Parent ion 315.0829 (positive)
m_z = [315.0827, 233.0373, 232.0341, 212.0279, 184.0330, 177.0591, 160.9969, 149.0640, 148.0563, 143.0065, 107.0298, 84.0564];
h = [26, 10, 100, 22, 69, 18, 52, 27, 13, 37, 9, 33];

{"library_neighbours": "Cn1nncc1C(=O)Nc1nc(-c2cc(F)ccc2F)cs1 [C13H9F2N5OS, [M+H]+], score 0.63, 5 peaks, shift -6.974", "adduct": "[M+H]+", "candidate_formulas": "C12H14N2O8 (+1.9 ppm), C14H11FN6S (+2.0 ppm), C13H13ClF2N4O (+3.3 ppm), C21H11FO2 (+4.2 ppm); 68 CHNOPSFCl formulas within 10 ppm", "formula": "C13H13ClF2N4O", "precursor_ion": "C13H14ClF2N4O+", "smiles": "n1ncn(CCNC(=O)C(F)(F)c2cccc(Cl)c2)c1C", "instrument": "Bruker timsTOF Pro 2", "collision_energy": "stepped 20/40/60 eV", "ccs": "165.2"}
